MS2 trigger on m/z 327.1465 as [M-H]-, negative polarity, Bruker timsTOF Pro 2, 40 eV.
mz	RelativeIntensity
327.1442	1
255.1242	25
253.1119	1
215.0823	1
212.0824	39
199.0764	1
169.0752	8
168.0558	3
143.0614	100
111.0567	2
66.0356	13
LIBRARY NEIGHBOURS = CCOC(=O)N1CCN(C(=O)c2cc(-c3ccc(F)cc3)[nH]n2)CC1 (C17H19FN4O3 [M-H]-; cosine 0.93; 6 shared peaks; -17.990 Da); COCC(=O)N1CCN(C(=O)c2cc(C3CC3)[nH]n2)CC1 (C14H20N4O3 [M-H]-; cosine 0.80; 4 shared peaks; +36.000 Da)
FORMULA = C17H20N4O3
SMILES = CCOC(=O)N1CCN(C(=O)c2cc(-c3ccccc3)[nH]n2)CC1
